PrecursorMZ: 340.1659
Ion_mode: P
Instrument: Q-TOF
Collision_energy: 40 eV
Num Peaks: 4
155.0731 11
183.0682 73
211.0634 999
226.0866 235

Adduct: [M+H]+
Formula: C19H21N3O3
Smiles: COc1ccccc1Nc1ccccc1C(=O)NC1CCN(C)C1=O
